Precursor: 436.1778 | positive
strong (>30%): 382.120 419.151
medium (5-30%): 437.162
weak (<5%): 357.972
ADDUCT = [M+NH4]+
NEUTRAL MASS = 418.1441
FORMULA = C23H19FN4O3
SMILES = Fc1ccc(C2C(c3nc(-c4cccc(C(=O)NCC#C)c4)no3)CC(=O)N2C)cc1
INSTRUMENT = Orbitrap ID-X
COLLISION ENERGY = NCE 15%
